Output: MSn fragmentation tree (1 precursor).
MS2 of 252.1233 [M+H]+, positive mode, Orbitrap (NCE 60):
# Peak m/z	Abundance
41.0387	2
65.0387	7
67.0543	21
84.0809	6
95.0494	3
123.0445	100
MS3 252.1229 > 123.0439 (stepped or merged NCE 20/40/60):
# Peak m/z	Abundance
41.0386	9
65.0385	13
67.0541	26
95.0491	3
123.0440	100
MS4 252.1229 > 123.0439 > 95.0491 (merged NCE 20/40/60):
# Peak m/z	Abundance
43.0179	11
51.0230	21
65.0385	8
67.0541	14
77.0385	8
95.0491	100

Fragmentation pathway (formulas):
C13H18NO4+ -(C6H11NO2)-> C7H7O2+ -(CO)-> C6H7O+
1. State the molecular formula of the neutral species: C13H17NO4
2. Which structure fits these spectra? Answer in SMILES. Cc1cc(C)c(C(=O)N2CCCCC2C(=O)O)o1
